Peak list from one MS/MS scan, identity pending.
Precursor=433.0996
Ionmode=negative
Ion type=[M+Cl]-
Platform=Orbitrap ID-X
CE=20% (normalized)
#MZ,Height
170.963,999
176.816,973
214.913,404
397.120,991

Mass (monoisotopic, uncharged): 398.1303
State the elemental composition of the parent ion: C19H16ClF2N6O2-
What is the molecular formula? C19H16F2N6O2
RDBE: 14
Moieties: amide, benzene ring, furan, pyrazole, pyrimidine, aryl fluoride
Inferred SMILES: O=C(NCCn1ncc2c(NCc3ccco3)ncnc21)c1ccc(F)cc1F
